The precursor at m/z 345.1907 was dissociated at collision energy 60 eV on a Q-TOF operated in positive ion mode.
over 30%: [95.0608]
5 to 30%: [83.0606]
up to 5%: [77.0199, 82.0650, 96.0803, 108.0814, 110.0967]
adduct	[M+H]+
neutral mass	344.1824
candidate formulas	C16H23F3N4O (+3.0 ppm), C9H26FN8O3P (-4.4 ppm), C12H30Cl2N6O (-6.9 ppm), C15H31ClF2N2S (-8.8 ppm), C17H29ClN2O3 (-9.4 ppm); 43 CHNOPSFCl formulas within 10 ppm
formula	C16H23F3N4O
fragments	110.0967 C7H12N+; 95.0608 C5H7N2+; 83.0606 C4H7N2+
smiles	Cn1ccnc1CN(C(=O)CCC(F)(F)F)C1CC12CCNCC2
